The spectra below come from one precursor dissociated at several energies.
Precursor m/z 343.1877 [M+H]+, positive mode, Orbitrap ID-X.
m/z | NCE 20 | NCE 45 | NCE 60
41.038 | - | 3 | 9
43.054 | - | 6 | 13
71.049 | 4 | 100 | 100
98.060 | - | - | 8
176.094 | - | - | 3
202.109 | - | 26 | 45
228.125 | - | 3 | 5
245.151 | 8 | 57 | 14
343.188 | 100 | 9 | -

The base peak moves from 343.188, C17H23N6O2+, at the lowest energy to 71.049, C4H7O+, at the highest.
Which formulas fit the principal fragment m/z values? 245.151 C12H17N6+; 202.109 C10H12N5+; 71.049 C4H7O+; 43.054 C3H7+. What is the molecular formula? C17H22N6O2. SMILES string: Cc1cnn(-c2cc(N3CCN(C(=O)C4CCCO4)CC3)ncn2)c1.
